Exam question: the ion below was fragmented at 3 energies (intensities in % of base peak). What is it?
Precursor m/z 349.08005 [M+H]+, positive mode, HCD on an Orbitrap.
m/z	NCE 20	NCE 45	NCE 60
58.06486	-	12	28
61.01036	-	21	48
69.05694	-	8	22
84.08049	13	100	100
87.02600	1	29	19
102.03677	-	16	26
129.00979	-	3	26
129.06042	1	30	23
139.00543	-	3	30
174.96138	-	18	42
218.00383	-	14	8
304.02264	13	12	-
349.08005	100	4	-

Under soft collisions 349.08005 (C14H22ClN2O2S2+) leads; under hard collisions 84.08049 (C5H10N+) leads.
Fragments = 304.02264 C12H15ClNO2S2+, 218.00383 C8H9ClNO2S+, 174.96138 C6H4ClO2S+, 129.06042 C6H11NS+, 102.03677 C4H8NS+, 87.02600 C4H7S+, 84.08049 C5H10N+, 69.05694 C4H7N+
Formula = C14H21ClN2O2S2
Smiles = CN(C)CC1CSCCCN1S(=O)(=O)c1cccc(Cl)c1
